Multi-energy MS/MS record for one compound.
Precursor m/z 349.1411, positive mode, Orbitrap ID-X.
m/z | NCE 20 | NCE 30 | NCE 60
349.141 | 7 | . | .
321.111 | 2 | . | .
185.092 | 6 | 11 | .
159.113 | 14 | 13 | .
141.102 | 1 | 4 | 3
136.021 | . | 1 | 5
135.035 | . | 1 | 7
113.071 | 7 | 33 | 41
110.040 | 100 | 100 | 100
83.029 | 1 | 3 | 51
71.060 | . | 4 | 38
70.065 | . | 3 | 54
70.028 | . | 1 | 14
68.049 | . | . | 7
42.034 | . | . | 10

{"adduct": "[M+H]+", "formula": "C15H17FN6O3", "smiles": "CCOC(=O)N1CCN(C(=O)c2nnn(-c3ccc(F)cc3)n2)CC1"}
